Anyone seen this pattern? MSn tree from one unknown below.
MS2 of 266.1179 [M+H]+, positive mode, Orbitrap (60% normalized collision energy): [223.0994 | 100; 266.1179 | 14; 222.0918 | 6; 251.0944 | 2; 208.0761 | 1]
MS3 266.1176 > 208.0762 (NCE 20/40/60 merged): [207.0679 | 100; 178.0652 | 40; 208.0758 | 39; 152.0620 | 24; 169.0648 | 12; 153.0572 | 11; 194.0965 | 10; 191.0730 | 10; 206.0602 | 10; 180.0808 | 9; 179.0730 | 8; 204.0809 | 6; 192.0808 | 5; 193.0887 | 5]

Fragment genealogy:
C17H16NO2+ -(C3H6O)-> C14H10NO+
{"formula": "C17H15NO2", "class": "Organoheterocyclic compounds > Quinolines and derivatives > Phenylquinolines", "smiles": "c1cc(-c2ccnc3cc(OC)ccc23)cc(C)c1O"}
